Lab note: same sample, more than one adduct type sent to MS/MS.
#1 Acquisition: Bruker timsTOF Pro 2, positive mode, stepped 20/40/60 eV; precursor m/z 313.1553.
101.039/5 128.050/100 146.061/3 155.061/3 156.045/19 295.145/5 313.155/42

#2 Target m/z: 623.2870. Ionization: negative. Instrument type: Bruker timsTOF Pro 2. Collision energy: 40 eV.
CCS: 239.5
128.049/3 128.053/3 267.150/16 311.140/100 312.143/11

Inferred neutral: 312.1480 from 313.1553 as [M+H]+, 312.1471 from 623.2870 as [2M-H]-
Formula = C18H20N2O3
Fragments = from the [M+H]+ precursor, 295.145 C18H19N2O2+, 156.045 C10H6NO+, 155.061 C10H7N2+, 128.050 C9H6N+
Smiles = O=C(O)CCC1CCCCN1C(=O)c1nccc2ccccc12
Name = 3-[1-(isoquinoline-1-carbonyl)piperidin-2-yl]propanoic acid
